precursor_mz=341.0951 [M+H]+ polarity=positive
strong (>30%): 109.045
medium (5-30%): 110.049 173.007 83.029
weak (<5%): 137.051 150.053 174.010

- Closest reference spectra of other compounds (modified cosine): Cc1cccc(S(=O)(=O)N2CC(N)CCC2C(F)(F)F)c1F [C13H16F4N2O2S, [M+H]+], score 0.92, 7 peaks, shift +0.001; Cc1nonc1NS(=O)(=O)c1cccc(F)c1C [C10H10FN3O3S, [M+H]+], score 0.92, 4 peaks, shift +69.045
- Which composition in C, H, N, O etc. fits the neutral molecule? C13H16F4N2O2S
- DBE: 5
- Structural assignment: Cc1cc(F)cc(S(=O)(=O)N2CC(N)CCC2C(F)(F)F)c1
- Annotated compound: 1-(3-fluoro-5-methylbenzenesulfonyl)-6-(trifluoromethyl)piperidin-3-amine
- Instrument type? Bruker timsTOF Pro 2
- Collision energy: 40 eV
- CCS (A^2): 170.7
